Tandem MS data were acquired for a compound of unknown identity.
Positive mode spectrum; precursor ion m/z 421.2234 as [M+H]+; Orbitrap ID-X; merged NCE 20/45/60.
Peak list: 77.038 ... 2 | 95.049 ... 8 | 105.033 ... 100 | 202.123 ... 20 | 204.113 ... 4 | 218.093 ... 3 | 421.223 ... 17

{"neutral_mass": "420.2161", "precursor_ion": "C24H29N4O3+", "fragments": "204.113 C11H14N3O+; 202.123 C13H16NO+; 105.033 C7H5O+; 95.049 C6H7O+", "diagnostic_ions": "105.033 = benzoyl, 77.038 = phenyl", "formula": "C24H28N4O3", "groups": "amide; methoxy; benzene ring; piperidine; imidazole", "smiles": "COCCn1c(NC(=O)C2(C)CCCN(C(=O)c3ccccc3)C2)nc2ccccc21"}
